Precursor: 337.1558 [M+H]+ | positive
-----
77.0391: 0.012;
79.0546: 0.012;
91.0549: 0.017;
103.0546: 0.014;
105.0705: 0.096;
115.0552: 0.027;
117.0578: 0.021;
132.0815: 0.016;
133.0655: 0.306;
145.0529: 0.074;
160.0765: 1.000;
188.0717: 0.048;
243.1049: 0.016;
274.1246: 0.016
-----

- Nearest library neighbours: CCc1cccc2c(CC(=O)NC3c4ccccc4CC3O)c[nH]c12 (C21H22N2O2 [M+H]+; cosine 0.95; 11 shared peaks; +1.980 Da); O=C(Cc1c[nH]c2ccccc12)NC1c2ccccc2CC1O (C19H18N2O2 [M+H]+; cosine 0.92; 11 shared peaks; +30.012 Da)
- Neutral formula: C20H20N2O3
- Structure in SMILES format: C(=O)(Cc1c[nH]c2ccc(OC)cc12)NC1c2ccccc2CC1O
- Instrument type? Bruker timsTOF Pro 2
- CE: 40 eV
